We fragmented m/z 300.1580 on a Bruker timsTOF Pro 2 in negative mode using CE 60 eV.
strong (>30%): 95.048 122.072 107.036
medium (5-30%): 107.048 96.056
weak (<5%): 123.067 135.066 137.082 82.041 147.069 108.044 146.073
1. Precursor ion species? [M-H]-
2. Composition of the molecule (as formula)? C14H19N7O
3. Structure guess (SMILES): CCc1ncc(NC(=O)C2Cn3c(C)nnc3CN2C)cn1
